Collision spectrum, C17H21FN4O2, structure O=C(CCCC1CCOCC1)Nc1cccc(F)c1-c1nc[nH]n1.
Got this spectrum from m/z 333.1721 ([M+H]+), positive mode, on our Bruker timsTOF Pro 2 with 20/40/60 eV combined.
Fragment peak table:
91.055   2.4% | 105.045   2.7% | 132.056   5.6% | 137.051   2.7% | 159.067   6.9% (C8H7N4+) | 179.073   100.0% (C8H8FN4+)
Collision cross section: 173.7
